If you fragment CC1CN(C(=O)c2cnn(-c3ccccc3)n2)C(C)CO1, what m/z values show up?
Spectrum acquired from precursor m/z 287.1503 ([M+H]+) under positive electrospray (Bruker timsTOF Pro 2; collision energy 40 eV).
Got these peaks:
strong (>30%): 172.0515
medium (5-30%): 89.0392 116.0504 117.0458
